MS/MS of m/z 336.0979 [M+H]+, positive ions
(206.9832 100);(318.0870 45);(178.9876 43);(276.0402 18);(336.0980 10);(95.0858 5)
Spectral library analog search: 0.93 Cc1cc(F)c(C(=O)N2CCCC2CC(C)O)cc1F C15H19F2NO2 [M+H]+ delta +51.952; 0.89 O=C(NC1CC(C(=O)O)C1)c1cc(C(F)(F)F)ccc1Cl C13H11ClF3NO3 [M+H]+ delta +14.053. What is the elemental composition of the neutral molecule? C15H17ClF3NO2. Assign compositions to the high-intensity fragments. 318.0870 C15H16ClF3NO+, 206.9832 C8H3ClF3O+, 178.9876 C7H3ClF3+. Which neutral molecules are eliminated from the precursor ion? H2O (water) to 318.0870. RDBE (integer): 6. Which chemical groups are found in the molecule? amide, alcohol, benzene ring, pyrrolidine, trifluoromethyl, aryl chloride. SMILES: CC(O)CC1CCCN1C(=O)c1ccc(Cl)c(C(F)(F)F)c1. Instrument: Bruker timsTOF Pro 2. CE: stepped 20/40/60 eV. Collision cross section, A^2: 173.7.
